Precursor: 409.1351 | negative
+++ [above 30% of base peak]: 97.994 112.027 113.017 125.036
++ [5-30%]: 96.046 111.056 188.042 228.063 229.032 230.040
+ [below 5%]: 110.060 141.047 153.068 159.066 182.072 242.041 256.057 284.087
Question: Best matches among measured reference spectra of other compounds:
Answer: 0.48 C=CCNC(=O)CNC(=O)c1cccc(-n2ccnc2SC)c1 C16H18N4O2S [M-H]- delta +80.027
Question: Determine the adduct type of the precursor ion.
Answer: [M+HCOO]-
Question: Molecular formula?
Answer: C17H21FN4O2S
Question: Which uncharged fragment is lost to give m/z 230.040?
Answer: C7H14FNO3
Question: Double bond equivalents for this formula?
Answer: 9
Question: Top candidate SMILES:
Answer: CNC(=O)CN(CCCF)C(=O)c1cccc(-n2ccnc2SC)c1
Question: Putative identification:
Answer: 2-[N-(3-fluoropropyl)-1-{3-[2-(methylsulfanyl)-1H-imidazol-1-yl]phenyl}formamido]-N-methylacetamide
Question: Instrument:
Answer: Bruker timsTOF Pro 2
Question: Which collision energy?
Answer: 60 eV
Question: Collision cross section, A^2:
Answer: 198.2
